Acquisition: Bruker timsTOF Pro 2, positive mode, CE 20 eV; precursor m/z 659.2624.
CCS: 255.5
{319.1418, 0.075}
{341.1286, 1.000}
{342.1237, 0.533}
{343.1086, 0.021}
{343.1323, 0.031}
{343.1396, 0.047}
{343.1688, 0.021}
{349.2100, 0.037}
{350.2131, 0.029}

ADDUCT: [2M+Na]+
FORMULA: C20H18N2O2
